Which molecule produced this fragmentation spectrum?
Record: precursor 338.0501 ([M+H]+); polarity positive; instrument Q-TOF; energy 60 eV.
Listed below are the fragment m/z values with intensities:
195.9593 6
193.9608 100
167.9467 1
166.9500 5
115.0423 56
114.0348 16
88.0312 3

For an [M+H]+ ion, the uncharged species has mass 338.0501 - 1.0073 = 337.0428 Da.
The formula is C14H16BrN3O2 (+0.7 ppm, RDBE 8).
Fragment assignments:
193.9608 C8H5BrN+, loss of C6H12N2O2
166.9500 C7H4Br+, loss of C7H13N3O2
115.0423 C8H5N+, loss of C6H12BrN2O2
114.0348 C8H4N+, loss of C6H13BrN2O2
Fragment-to-structure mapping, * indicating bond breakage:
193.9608 *Cc1ccc(C#N)cc1Br
166.9500 *Cc1ccc(*)cc1Br
115.0423 *Cc1ccc(C#N)cc1*
114.0348 *Cc1ccc(C#N)cc1*
Annotated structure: (2R,3S)-4-[(2-bromo-4-cyanophenyl)methyl]-2-methylmorpholine-3-carboxamide (C14H16BrN3O2), CC1OCCN(Cc2ccc(C#N)cc2Br)C1C(N)=O
